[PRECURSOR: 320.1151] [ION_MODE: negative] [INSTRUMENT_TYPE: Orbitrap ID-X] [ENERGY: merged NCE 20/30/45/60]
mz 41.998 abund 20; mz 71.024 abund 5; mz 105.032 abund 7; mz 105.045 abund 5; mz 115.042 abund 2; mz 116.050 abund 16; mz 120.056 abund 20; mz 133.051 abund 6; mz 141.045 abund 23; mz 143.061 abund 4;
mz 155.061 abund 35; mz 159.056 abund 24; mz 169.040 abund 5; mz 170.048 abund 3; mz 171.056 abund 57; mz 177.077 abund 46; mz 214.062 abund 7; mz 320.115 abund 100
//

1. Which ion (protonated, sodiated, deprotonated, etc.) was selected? [M-H]-
2. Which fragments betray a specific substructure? 41.998 = cyanate
3. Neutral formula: C17H15N5O2
4. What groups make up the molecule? amide; benzene ring; indole
5. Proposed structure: c1c[nH]c2ccc(C(=O)NCc3nc(-c4cccn4C)no3)cc12
